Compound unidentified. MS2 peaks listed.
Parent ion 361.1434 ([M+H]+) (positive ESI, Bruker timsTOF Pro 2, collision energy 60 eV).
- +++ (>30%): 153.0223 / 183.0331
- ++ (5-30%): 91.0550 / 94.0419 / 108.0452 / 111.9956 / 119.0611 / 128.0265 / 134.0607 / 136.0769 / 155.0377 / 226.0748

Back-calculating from [M+H]+, 361.1434 - 1.0073 yields a neutral mass of 360.1361 Da.
Of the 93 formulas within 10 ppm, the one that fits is C18H21ClN4O2 (+2.3 ppm, RDBE 10).
Fragment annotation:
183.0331 C8H8ClN2O+, loss of C10H14N2O
155.0377 C7H8ClN2+, loss of C11H14N2O2
153.0223 C7H6ClN2+, loss of C11H16N2O2
136.0769 C8H10NO+, loss of C10H12ClN3O
134.0607 C8H8NO+, loss of C10H14ClN3O
111.9956 C5H3ClN+, loss of C13H19N3O2
108.0452 C6H6NO+, loss of C12H16ClN3O
Portions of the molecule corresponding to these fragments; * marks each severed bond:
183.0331 *c1ncc(C(=O)N(C)C)cc1Cl
111.9956 *c1cnc(*)c(Cl)c1
108.0452 *N(*)c1ccc(O)cc1
The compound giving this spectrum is 5-chloro-6-[4-(4-hydroxyphenyl)piperazin-1-yl]-N,N-dimethylpyridine-3-carboxamide, C18H21ClN4O2, SMILES CN(C)C(=O)c1cnc(N2CCN(c3ccc(O)cc3)CC2)c(Cl)c1.
